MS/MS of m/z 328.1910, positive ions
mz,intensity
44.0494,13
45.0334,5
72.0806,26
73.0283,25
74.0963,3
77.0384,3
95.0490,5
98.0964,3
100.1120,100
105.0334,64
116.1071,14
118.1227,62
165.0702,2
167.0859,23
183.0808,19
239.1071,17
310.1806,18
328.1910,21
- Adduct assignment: [M+H]+
- What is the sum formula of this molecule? C20H25NO3
- Give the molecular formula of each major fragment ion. 118.1227 C6H16NO+; 105.0334 C7H5O+; 100.1120 C6H14N+
- Elucidated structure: c1cccc(C(O)(C(=O)OCCN(CC)CC)c2ccccc2)c1
- Identify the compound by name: Benactyzine
- Which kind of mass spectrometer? Orbitrap ID-X
- CE: NCE 20/30/60 merged
